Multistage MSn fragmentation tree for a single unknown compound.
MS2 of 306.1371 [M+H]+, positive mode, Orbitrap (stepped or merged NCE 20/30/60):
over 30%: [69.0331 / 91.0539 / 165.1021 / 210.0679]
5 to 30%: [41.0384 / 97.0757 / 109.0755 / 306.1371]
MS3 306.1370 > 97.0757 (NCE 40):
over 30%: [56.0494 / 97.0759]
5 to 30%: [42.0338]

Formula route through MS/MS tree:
C16H21ClN3O+ -(C11H12ClNO)-> C5H9N2+
- Identify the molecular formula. C16H20ClN3O
- Compound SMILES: Cc1cc(C)n(CC(C)C(=O)Nc2cc(Cl)ccc2C)n1
